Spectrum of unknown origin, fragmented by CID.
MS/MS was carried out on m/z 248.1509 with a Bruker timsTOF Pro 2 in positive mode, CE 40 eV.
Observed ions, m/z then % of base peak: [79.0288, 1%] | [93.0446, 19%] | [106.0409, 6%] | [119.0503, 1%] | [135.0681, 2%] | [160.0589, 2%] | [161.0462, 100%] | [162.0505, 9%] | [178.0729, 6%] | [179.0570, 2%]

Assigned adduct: [M+H]+. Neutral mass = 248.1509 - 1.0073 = 247.1436 Da.
At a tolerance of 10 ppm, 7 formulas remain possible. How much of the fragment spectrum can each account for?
C12H17N5O +1.3 ppm, 91%
C12H25NS2 +3.2 ppm, 72%
C10H22N3O2P -5.4 ppm, 73%
C11H22ClN3O -6.1 ppm, 73%
C7H17F4N5 +6.5 ppm, 72%
Final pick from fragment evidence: C12H17N5O, at +1.3 ppm, RDBE 7.
Assigned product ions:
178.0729 C7H8N5O+, loss of C5H10
161.0462 C7H5N4O+, loss of C5H13N
Output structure CCC(C)(C)NC(=O)c1nc2nccc(C)n2n1, formula C12H17N5O.
